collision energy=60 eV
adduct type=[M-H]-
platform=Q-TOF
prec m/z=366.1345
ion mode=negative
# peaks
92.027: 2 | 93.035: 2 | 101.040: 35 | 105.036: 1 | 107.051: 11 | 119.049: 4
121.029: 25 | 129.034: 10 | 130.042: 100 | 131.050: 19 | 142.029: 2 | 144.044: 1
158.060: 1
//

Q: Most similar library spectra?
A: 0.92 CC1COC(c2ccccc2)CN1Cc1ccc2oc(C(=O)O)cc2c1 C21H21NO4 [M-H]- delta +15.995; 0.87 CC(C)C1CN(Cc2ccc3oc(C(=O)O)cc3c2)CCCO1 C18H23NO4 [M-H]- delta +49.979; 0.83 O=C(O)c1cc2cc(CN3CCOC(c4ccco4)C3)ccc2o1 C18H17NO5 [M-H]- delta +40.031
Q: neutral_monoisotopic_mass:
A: 367.1420
Q: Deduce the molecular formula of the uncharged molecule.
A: C21H21NO5
Q: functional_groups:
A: carboxylic acid, methoxy, tertiary amine, benzene ring, morpholine, furan
Q: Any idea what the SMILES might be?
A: COc1cccc(C2CN(Cc3ccc4oc(C(=O)O)cc4c3)CCO2)c1
Q: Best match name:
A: 5-{[2-(3-methoxyphenyl)morpholin-4-yl]methyl}-1-benzofuran-2-carboxylic acid
